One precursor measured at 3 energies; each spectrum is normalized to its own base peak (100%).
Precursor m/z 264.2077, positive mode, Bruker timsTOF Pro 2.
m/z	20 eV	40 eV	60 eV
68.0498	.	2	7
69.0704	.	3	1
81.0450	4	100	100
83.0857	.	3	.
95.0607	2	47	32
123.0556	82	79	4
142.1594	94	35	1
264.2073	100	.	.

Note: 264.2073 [C15H26N3O+] is the top peak at low CE, replaced by 81.0450 [C4H5N2+] once the energy is high.
ADDUCT: [M+H]+
FRAGMENTS: 142.1594 C9H20N+, 123.0556 C6H7N2O+, 95.0607 C5H7N2+, 81.0450 C4H5N2+
FORMULA: C15H25N3O
SMILES: C1(C(C)C)CCCN(C(=O)CCc2c[nH]cn2)CC1
